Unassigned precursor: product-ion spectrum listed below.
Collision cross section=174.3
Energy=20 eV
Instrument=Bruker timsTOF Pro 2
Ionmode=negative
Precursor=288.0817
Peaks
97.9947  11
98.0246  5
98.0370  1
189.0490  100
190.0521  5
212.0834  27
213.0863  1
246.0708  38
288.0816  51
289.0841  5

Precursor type [M-H]-; M(neutral) = 288.0817 + 1.0073 = 289.0890 Da.
41 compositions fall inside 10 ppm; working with C14H15N3O2S (+1.7 ppm; RDBE 9).
Working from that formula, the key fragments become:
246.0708 C12H12N3OS-, loss of ketene (C2H2O)
189.0490 C10H9N2S-, loss of C4H5NO2
98.0246 C4H4NO2-, loss of C10H10N2S
97.9947 C3H2N2S-, loss of C11H12NO2
Fragment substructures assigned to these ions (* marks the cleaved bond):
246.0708 *NCC(=O)Nc1nc(Cc2ccccc2)cs1
189.0490 *Nc1nc(Cc2ccccc2)cs1
98.0246 *C(=O)CNC(C)=O
97.9947 *Nc1nc(*)cs1
We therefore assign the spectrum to CC(=O)NCC(=O)Nc1nc(Cc2ccccc2)cs1, a compound of formula C14H15N3O2S.
